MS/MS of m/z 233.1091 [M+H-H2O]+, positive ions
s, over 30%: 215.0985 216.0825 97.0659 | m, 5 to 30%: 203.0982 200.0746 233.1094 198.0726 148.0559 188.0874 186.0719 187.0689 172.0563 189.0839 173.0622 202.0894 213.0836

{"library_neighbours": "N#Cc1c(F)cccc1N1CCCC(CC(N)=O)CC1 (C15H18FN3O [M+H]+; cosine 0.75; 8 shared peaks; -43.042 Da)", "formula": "C13H15FN2O2", "smiles": "N#Cc1c(F)cccc1NCC1(O)CCOCC1", "instrument": "Bruker timsTOF Pro 2", "collision_energy": "20 eV", "ccs": "150.2"}
